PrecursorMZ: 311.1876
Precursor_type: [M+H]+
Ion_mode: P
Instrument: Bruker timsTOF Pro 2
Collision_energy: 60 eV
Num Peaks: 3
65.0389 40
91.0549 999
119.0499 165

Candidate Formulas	C18H22N4O (+3.1 ppm), C13H22F4N4 (+7.3 ppm), C15H26N4OS (-7.8 ppm); 22 CHNOPSFCl formulas within 10 ppm
Formula	C18H22N4O
Groups	amide; benzene ring; piperidine
Smiles	Cc1ccccc1C(=O)N1CCC(c2n[nH]c(C3CC3)n2)CC1
